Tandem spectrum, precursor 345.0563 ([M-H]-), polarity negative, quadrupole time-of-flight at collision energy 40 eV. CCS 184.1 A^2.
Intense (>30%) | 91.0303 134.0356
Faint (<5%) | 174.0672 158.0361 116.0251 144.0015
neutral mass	346.0633
precursor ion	C16H11ClFN4O2-
fragments	174.0672 C9H8N3O-, 134.0356 C6H4N3O-, 91.0303 C5H3N2-
formula	C16H12ClFN4O2
rdbe	12
groups	amide; lactam; nitrile; benzene ring; aryl fluoride; aryl chloride
smiles	N#Cc1c[nH]c(C(=O)NC2CC(=O)N(c3ccc(Cl)c(F)c3)C2)c1
